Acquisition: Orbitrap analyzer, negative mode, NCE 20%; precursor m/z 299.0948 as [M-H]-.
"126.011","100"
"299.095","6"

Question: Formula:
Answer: C17H17ClN2O
Question: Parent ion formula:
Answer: C17H16ClN2O-
Question: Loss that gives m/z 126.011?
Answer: C11H11NO
Question: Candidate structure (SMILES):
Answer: O=C(Nc1ccc(Cl)cc1)NC1CCCc2ccccc21
